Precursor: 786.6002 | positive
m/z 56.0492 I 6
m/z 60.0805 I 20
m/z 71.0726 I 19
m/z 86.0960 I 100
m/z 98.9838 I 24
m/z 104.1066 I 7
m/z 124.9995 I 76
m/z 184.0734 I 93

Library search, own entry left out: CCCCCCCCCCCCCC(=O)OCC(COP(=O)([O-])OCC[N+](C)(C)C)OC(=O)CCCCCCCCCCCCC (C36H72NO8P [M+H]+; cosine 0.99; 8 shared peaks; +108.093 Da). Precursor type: [M]+. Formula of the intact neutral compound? C44H85NO8P+. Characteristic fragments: 184.0734 = phosphocholine head group, 104.1066 = choline, 60.0805 = protonated trimethylamine. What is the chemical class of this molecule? Lipids and lipid-like molecules > Glycerophospholipids. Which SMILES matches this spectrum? CCCCCCCCC=CCCCCCCCC(=O)OCC(COP(=O)(O)OCC[N+](C)(C)C)OC(=O)CCCCCCCC=CCCCCCCCC. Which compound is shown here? 1,2-Dioleoyl-sn-Glycero-3-Phosphocholine. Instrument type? Orbitrap ID-X. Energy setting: 60% (normalized).
